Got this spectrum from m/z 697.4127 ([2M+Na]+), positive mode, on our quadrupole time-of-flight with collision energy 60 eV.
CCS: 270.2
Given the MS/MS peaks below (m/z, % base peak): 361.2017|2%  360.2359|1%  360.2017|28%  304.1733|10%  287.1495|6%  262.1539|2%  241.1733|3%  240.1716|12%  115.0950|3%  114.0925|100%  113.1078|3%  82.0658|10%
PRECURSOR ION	C32H54N10NaO6+
FORMULA	C16H27N5O3
RDBE	6
GROUPS	amide; methoxy; tertiary amine; piperazine; pyrrolidine
SMILES	CCc1nc(CN2CCN(C(=O)C3CC(OC)CN3C)CC2)no1
